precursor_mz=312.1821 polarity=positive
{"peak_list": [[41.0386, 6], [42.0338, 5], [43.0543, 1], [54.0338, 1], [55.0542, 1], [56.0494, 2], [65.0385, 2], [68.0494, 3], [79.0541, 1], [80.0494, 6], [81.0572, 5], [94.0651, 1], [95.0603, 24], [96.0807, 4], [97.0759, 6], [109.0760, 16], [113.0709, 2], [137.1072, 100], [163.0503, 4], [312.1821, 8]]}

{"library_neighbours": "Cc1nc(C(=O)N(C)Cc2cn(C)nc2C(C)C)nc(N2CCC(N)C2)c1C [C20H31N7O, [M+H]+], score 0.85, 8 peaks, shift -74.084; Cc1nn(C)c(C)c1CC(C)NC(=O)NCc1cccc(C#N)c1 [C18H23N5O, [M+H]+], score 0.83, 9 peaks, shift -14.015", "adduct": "[M+H]+", "formula": "C17H21N5O", "smiles": "CCCn1nc(C)cc1CN(C)C(=O)c1cn2ccccc2n1", "instrument": "Orbitrap ID-X, MSn scans merged into one pseudo-MS2", "collision_energy": "merged NCE 15/20/40/60"}
